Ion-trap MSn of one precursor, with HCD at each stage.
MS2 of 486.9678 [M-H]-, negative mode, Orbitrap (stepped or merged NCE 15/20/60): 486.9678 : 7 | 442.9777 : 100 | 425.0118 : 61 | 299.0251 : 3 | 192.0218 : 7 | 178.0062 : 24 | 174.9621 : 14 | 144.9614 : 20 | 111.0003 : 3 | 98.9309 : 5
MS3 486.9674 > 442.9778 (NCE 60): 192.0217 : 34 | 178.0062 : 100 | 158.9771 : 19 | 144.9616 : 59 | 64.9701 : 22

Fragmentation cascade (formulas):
C19H14Cl3N2O5S- -(CO2)-> C18H14Cl3N2O3S-
{"formula": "C19H15Cl3N2O5S", "smiles": "O=C(O)c1cc2c(Cl)c(N3CCN(S(=O)(=O)c4c(Cl)cccc4Cl)CC3)ccc2o1", "name": "Vonafexor"}
